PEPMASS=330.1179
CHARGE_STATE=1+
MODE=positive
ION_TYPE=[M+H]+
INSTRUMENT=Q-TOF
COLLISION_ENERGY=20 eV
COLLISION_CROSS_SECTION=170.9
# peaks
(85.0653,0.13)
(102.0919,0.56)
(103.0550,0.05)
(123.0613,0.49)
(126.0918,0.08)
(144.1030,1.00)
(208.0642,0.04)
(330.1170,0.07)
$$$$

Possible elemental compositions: C10H15F4N5O3 (-1.5 ppm), C15H20FNO4S (+2.8 ppm), C10H18ClF6N3 (+3.9 ppm), C15H21ClFN3S (-6.8 ppm); 54 CHNOPSFCl formulas within 10 ppm
What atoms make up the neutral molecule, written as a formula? C15H20FNO4S
Parent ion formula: C15H21FNO4S+
Which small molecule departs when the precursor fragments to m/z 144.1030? C8H7FO2S
Putative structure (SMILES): CC(c1cccc(F)c1)S(=O)(=O)CC(=O)NCC1CCCO1
